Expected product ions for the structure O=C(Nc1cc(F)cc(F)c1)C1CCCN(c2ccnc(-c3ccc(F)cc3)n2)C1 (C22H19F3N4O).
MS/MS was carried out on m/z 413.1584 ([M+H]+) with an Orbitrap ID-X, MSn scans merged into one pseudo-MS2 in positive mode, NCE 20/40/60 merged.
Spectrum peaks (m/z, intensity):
tall [> 30 %]: 413.158
medium [5–30 %]: 70.029 / 122.040 / 173.051 / 191.061 / 202.077 / 223.104 / 228.093 / 256.124
short [≤ 5 %]: 54.034 / 67.054 / 80.049 / 82.065 / 94.065 / 174.059 / 190.077 / 203.085 / 216.093 / 258.140 / 284.120
